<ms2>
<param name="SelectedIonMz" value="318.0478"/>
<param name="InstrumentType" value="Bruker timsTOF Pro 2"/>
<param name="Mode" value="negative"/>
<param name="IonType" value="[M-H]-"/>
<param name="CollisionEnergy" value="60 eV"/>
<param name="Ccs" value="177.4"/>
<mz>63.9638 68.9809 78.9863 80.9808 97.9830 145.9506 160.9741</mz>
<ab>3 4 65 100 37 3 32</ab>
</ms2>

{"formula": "C12H17NO5S2", "smiles": "CCCC(CNC(=O)c1ccc(S(C)(=O)=O)s1)C(=O)O", "name": "2-{[(5-methanesulfonylthiophen-2-yl)formamido]methyl}pentanoic acid"}
